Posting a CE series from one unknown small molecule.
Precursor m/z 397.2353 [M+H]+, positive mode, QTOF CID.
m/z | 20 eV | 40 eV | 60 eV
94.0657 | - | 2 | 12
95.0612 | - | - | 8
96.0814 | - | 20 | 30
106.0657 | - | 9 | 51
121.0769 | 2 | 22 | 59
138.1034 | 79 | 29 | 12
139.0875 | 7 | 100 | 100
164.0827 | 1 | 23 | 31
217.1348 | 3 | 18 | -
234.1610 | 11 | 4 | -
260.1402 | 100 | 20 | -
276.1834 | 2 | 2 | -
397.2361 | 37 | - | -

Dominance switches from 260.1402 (C14H18N3O2+) to 139.0875 (C7H11N2O+) across the collision energy range.
1. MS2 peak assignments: 260.1402 C14H18N3O2+, 234.1610 C13H20N3O+, 217.1348 C13H17N2O+, 164.0827 C8H10N3O+, 139.0875 C7H11N2O+, 138.1034 C7H12N3+, 121.0769 C7H9N2+, 106.0657 C7H8N+
2. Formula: C21H28N6O2
3. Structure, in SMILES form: O=C(CN1CCC(NC(=O)NC2CCc3[nH]cnc3C2)CC1)Nc1ccccc1
